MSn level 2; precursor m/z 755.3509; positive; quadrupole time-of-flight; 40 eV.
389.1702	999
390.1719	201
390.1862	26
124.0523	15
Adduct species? [2M+Na]+
So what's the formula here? C19H22N6O2
Main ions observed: 389.1702 C19H22N6NaO2+
Inferred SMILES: c1ccccc1-c1nc(C2CCCCCN2C(=O)CCn2cncn2)no1
Exam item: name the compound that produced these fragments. 1-[2-(5-phenyl-1,2,4-oxadiazol-3-yl)azepan-1-yl]-3-(1H-1,2,4-triazol-1-yl)propan-1-one
